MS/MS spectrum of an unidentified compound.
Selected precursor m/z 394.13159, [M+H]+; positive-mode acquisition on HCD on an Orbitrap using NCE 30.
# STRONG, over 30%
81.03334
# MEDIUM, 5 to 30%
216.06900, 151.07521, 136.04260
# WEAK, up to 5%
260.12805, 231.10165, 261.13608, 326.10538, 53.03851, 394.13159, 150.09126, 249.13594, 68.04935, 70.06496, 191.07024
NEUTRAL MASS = 393.1246
PRECURSOR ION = C19H24NO6S+
FORMULA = C19H23NO6S
RDBE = 9
SMILES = COc1ccc(CC(=O)N2CCC(S(=O)(=O)Cc3ccco3)C2)cc1OC
